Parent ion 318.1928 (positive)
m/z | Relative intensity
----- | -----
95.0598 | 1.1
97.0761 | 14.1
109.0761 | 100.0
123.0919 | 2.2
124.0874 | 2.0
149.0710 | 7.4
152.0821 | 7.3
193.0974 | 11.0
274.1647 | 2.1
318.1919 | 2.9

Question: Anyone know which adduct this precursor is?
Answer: [M+H]+
Question: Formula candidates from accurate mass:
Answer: C16H23N5O2 (+1.1 ppm), C11H26F3N5S (-1.8 ppm), C10H25F2N5O4 (-6.1 ppm), C13H27N5O2S (-9.5 ppm); 15 CHNOPSFCl formulas within 10 ppm
Question: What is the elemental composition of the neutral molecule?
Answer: C16H23N5O2
Question: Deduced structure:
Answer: Cc1ncc(CNC(=O)c2nn(C)c3c2CC(C)OC3C)n1C
Question: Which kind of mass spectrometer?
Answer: Bruker timsTOF Pro 2
Question: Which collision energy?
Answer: 40 eV
Question: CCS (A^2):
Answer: 185.0
